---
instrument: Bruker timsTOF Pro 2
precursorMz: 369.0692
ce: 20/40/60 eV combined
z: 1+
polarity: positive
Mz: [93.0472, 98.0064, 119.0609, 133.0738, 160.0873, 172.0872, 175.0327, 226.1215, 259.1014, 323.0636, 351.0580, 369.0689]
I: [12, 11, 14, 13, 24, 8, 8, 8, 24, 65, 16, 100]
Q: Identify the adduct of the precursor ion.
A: [M+H]+
Q: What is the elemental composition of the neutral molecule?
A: C14H16N4O4S2
Q: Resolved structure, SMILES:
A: N1(S(=O)(=O)c2csc(C)n2)CCN(c2cccc(C(=O)O)n2)CC1
